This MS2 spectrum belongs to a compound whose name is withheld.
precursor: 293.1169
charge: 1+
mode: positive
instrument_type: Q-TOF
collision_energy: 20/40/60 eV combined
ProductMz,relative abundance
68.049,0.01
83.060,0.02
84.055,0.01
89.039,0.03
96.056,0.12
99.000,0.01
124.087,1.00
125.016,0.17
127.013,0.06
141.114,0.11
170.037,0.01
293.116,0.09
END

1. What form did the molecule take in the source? [M+H]+
2. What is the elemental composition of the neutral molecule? C14H17ClN4O
3. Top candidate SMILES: CCC(NC(=O)Cc1cccc(Cl)c1)c1nc(C)n[nH]1
4. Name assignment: 2-(3-chlorophenyl)-N-[1-(3-methyl-1H-1,2,4-triazol-5-yl)propyl]acetamide
